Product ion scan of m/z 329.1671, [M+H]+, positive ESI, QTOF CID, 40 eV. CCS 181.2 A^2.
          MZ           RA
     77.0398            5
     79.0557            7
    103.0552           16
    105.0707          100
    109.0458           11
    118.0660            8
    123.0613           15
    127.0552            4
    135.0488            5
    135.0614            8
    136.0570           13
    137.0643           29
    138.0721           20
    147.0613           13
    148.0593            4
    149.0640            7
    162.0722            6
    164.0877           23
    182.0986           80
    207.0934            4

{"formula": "C19H21FN2O2", "smiles": "c1(C2CN(C(=O)NC(C)c3ccccc3)CCO2)ccc(F)cc1"}
